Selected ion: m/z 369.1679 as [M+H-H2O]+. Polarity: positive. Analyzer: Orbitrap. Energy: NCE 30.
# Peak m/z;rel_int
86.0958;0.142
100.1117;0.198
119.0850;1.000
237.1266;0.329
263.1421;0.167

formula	C22H26O6
smiles	CCc1ccc(Cc2ccc3c(c2)C2(OC3)OC(CO)C(O)C(O)C2O)cc1
name	Tofogliflozin
